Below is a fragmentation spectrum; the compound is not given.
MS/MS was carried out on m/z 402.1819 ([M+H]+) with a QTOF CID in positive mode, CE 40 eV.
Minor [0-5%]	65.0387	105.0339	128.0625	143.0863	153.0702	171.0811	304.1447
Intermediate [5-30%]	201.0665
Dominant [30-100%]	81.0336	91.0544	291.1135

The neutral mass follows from [M+H]+ as 402.1819 - 1.0073 = 401.1746 Da.
With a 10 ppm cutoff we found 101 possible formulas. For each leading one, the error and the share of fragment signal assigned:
C17H23N9OS 0.0 ppm, 100%
C24H23N3O3 +1.7 ppm, 100%
C22H28NO4P -2.4 ppm, 100%
C14H21F2N9O3 +2.7 ppm, 100%
Result: C24H23N3O3 (+1.7 ppm, RDBE 15). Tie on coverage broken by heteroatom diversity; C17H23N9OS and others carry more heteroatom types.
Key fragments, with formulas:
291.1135 C18H15N2O2+, loss of C6H9NO
201.0665 C11H9N2O2+, loss of C13H15NO
91.0544 C7H7+, loss of C17H17N3O3; benzyl/tropylium
81.0336 C5H5O+, loss of C19H19N3O2
Substructures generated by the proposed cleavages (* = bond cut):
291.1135 *C(=O)c1cn(Cc2ccccc2)nc1-c1ccc(OC)cc1
201.0665 *C(=O)c1cn(*)nc1-c1ccc(OC)cc1
91.0544 *Cc1ccccc1
81.0336 *Cc1ccco1
Annotation: c1ccccc1Cn1cc(C(=O)N(C)Cc2ccco2)c(-c2ccc(OC)cc2)n1, C24H23N3O3
